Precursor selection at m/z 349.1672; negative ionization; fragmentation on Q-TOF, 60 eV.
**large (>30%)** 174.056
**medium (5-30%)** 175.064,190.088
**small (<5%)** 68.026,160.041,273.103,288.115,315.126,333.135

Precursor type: [M-H]-. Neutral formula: C20H22N4O2. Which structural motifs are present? amide; phenol; benzene ring. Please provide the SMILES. CC(C)(C)c1ccc(O)c(NC(=O)c2cccc(Cn3cncn3)c2)c1.
